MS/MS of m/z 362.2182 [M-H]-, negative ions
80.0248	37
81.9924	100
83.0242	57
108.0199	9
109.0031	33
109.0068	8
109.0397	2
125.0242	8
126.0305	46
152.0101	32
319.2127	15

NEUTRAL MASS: 363.2270
FORMULA: C18H29N5O3
PRECURSOR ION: C18H28N5O3-
GROUPS: amide; tertiary amine; piperazine; pyrimidine
SMILES: CC(C)C1CCC(N2CCN(C(=O)c3[nH]c(=O)[nH]c(=O)c3N)CC2)CC1
INSTRUMENT: Bruker timsTOF Pro 2
COLLISION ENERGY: 60 eV
CCS: 203.1
